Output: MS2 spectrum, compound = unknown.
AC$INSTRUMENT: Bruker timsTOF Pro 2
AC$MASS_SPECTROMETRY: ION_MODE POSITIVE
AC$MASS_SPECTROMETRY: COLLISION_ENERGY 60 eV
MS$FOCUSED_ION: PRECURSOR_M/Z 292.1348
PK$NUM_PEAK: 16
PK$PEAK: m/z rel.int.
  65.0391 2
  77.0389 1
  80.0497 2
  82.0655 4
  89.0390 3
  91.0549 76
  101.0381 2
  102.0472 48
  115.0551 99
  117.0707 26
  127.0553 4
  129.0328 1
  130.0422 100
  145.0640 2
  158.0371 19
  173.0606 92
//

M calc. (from [M+H]+): 292.1348 - 1.0073 = 291.1275 Da
22 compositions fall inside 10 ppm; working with C16H18FNO3 (+1.6 ppm; RDBE 8).
Proposed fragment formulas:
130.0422 C6H7FO2+, loss of C10H12NO
115.0551 C6H8FO+, loss of C10H11NO2
102.0472 C5H7FO+, loss of C11H12NO2
91.0549 C4H8FO+, loss of C12H11NO2
89.0390 C7H5+, loss of C9H14FNO3
82.0655 C5H8N+, loss of C11H11FO3
Assign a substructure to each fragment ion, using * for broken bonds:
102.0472 *CC(F)CC(*)CO
91.0549 *C(F)CC(*)CO
These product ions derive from CCc1ccc2occ(C(=O)N3CC(F)CC3CO)c2c1, molecular formula C16H18FNO3.
